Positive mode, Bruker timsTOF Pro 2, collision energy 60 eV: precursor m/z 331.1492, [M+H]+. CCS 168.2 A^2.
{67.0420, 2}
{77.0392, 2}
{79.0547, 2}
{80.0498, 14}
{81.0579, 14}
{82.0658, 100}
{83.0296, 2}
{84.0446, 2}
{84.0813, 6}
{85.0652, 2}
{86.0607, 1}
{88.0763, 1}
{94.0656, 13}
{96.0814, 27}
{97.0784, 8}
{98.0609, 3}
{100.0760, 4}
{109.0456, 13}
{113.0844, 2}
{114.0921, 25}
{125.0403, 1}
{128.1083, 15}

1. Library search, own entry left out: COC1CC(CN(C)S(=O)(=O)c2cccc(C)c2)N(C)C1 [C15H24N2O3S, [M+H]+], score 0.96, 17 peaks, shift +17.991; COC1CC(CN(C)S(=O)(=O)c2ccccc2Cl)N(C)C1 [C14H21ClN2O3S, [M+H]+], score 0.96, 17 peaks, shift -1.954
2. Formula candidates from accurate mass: C15H23FN2O3S (+1.8 ppm), C12H28Cl2N4S (+2.3 ppm), C13H25F2O5P (+3.5 ppm), C23H22S (-7.0 ppm), C8H24ClN8O2P (-8.8 ppm); 59 CHNOPSFCl formulas within 10 ppm
3. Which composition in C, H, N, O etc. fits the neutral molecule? C15H23FN2O3S
4. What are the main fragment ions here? 128.1083 C7H14NO+; 114.0921 C6H12NO+; 109.0456 C7H6F+; 96.0814 C6H10N+; 94.0656 C6H8N+; 82.0658 C5H8N+; 81.0579 C5H7N+; 80.0498 C5H6N+
5. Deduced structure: COC1CC(CN(C)S(=O)(=O)c2cccc(C)c2F)N(C)C1
